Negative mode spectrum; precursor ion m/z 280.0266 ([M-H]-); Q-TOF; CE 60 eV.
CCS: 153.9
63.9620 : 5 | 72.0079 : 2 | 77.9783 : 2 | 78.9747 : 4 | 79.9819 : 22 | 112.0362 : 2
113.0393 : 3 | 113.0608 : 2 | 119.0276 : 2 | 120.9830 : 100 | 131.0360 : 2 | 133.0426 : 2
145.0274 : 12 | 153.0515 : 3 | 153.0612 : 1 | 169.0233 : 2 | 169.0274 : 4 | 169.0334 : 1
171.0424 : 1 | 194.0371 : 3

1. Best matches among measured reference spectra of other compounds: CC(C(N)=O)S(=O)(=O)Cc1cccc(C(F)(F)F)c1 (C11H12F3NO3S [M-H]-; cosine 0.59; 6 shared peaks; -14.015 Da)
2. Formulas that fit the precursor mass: C8H5ClFN9 (-0.6 ppm), C12H8FNO6 (+1.1 ppm), C10H10F3NO3S (+1.9 ppm), C6H9F2N7S2 (+3.5 ppm), C7H12ClN5O3S (-3.8 ppm); 41 CHNOPSFCl formulas within 10 ppm
3. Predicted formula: C10H10F3NO3S
4. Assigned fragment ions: 145.0274 C7H4F3-, 120.9830 C2H3NO3S-, 63.9620 O2S-
5. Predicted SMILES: NC(=O)CS(=O)(=O)Cc1cccc(C(F)(F)F)c1
